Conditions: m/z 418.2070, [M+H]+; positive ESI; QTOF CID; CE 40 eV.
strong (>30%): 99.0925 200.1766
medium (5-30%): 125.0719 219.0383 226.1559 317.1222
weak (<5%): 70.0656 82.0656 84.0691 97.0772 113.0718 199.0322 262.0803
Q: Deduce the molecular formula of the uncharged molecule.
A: C18H26F3N5O3
Q: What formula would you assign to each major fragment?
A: 317.1222 C13H16F3N4O2+, 219.0383 C8H6F3N2O2+, 200.1766 C10H22N3O+, 99.0925 C5H11N2+, 70.0656 C4H8N+
Q: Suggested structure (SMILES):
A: C(C)(CC)NC(=O)CN1CCN(C(=O)Nc2ccc(OCC(F)(F)F)nc2)CC1
Q: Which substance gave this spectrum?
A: 4-{[(butan-2-yl)carbamoyl]methyl}-N-[6-(2,2,2-trifluoroethoxy)pyridin-3-yl]piperazine-1-carboxamide
